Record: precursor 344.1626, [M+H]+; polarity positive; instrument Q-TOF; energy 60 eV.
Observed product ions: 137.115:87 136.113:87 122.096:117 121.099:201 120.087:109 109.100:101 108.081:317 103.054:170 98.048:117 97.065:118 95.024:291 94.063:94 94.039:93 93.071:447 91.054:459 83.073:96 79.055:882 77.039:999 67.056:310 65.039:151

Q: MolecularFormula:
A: C15H25N3O4S
Q: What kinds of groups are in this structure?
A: aniline nitrogen, sulfonamide
Q: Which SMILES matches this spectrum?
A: CCOC1CC(NS(=O)(=O)c2c(N)noc2C)C12CCCCC2
